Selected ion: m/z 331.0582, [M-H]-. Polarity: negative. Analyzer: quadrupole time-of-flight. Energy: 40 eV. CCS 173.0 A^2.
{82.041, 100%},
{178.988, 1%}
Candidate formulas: C13H12ClF3N4O (+0.9 ppm), C18H11F3O3 (-1.7 ppm), C18H17ClO2S (+5.1 ppm), C10H13ClN6O5 (+5.7 ppm), C8H15ClF2N6O2S (+6.3 ppm); 99 CHNOPSFCl formulas within 10 ppm. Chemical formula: C13H12ClF3N4O. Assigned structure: Cc1nncn1CCNC(=O)c1cc(Cl)cc(C(F)(F)F)c1.
